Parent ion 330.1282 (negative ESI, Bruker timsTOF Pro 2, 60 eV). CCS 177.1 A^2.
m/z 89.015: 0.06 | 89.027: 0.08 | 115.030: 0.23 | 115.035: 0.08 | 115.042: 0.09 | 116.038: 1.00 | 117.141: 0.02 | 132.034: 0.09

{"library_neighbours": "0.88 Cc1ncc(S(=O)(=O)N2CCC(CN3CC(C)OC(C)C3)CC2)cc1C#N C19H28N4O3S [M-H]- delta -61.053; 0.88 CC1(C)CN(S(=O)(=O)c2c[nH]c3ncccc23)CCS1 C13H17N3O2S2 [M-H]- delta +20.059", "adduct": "[M-H]-", "candidate_formulas": "C17H21N3O2S (+0.1 ppm), C25H17N (-1.9 ppm), C10H21N9S2 (-2.0 ppm), C11H19FN7O2P (+9.9 ppm); 53 CHNOPSFCl formulas within 10 ppm", "formula": "C17H21N3O2S", "fragments": "116.038 C7H4N2-; 115.030 C7H3N2-; 89.027 C6H3N-", "rdbe": "9", "smiles": "Cc1ncc(S(=O)(=O)N2CCCC3(CC=CCC3)C2)cc1C#N"}
